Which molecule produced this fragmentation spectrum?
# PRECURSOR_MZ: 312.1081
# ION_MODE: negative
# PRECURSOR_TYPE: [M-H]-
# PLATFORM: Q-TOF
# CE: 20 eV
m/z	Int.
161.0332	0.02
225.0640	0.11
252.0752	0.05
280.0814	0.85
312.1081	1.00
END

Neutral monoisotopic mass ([M-H]-): 312.1081 + 1.0073 = 313.1154 Da
Filtering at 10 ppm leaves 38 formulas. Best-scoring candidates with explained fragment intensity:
C9H20ClN5O5 +0.3 ppm, 100%
C13H14F3N5O +1.1 ppm, 100%
C10H15N7O5 +6.1 ppm, 100%
C15H15N5O3 -6.7 ppm, 100%
Both C13H14F3N5O and C10H15N7O5 annotate the same product ions, yet the formula is C13H14F3N5O (+1.1 ppm, RDBE 8).
The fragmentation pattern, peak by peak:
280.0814 C12H9F3N5-, loss of methanol (CH4O)
225.0640 C11H8F3N2-, loss of C2H5N3O
The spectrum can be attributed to 2-[(3S,4S)-3-methoxy-4-(1H-1,2,3-triazol-4-yl)pyrrolidin-1-yl]-5-(trifluoromethyl)pyridine, C13H14F3N5O, COC1CN(c2ccc(C(F)(F)F)cn2)CC1c1c[nH]nn1.
